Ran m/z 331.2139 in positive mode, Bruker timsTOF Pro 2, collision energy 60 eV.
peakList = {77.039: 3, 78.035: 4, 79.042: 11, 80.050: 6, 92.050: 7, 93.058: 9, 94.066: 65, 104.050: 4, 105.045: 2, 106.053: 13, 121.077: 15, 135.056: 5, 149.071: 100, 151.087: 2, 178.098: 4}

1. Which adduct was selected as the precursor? [M+H]+
2. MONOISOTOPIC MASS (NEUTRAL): 330.2056
3. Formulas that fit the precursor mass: C16H31N2O3P (-1.8 ppm), C18H26N4O2 (+3.2 ppm), C12H28F2N4O4 (-3.8 ppm), C13H24F2N8 (-7.8 ppm), C11H23FN10O (+7.8 ppm); 19 CHNOPSFCl formulas within 10 ppm
4. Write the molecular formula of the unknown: C18H26N4O2
5. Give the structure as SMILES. CN(C)c1ccc(C(=O)N2CCCC(C(=O)NCC3CC3)C2)cn1
6. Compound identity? N-(cyclopropylmethyl)-1-[6-(dimethylamino)pyridine-3-carbonyl]piperidine-3-carboxamide
